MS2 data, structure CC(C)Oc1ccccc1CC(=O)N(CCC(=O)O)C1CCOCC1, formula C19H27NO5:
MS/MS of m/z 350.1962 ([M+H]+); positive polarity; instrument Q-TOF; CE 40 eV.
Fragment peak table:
strong (>30%): 107.049 [C7H7O+] 135.044 [C8H7O2+] 174.113 [C8H16NO3+]
medium (5-30%): 70.066 [C4H8N+] 77.039 [C6H5+] 79.055 [C6H7+] 84.045 [C4H6NO+] 85.065 [C5H9O+] 90.055 [C3H8NO2+] 102.055 [C4H8NO2+] 114.092 [C6H12NO+]
weak (<5%): 149.096 [C10H13O+]
CCS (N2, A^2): 258.7
